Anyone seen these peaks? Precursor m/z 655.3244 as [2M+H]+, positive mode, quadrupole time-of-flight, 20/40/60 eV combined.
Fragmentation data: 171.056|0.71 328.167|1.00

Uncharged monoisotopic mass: 327.1583. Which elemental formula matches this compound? C18H21N3O3. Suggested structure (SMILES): O=C(O)CCC1CCCN(C(=O)c2ccc(-n3cccn3)cc2)C1.
